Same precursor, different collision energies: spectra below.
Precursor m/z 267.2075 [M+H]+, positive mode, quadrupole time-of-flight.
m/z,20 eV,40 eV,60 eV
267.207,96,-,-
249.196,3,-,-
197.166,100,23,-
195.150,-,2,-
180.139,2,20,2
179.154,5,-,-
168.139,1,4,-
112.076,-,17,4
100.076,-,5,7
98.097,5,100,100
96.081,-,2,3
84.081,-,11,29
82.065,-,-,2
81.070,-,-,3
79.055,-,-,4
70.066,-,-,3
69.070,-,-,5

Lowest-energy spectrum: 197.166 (C11H21N2O+) on top. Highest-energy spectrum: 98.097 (C6H12N+) on top.
1. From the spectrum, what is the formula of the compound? C15H26N2O2
2. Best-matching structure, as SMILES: CC(C)C(=O)N1CCC(CN2CCCCC2=O)CC1
